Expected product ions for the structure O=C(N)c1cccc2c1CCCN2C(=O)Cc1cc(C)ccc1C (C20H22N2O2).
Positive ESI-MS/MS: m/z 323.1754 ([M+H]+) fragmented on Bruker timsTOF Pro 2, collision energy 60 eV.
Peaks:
106.066/100 [C7H8N+]  119.086/96 [C9H11+]  91.055/42 [C7H7+]  117.071/14 [C9H9+]  77.039/12 [C6H5+]  104.062/10 [C8H8+]  103.055/10 [C8H7+]  132.082/8 [C9H10N+]  115.055/6 [C9H7+]  134.098/6 [C9H12N+]  79.055/6  149.072/4 [C8H9N2O+]
CCS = 179.7
